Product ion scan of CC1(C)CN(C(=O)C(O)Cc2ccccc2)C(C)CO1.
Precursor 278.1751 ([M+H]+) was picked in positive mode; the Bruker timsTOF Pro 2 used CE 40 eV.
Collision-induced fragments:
232.171 3
174.128 4
131.050 6
130.123 64
121.065 27
117.071 13
112.113 11
111.068 4
105.070 6
103.055 100
98.060 11
93.071 4
91.055 30
79.055 8
77.039 10
72.081 44
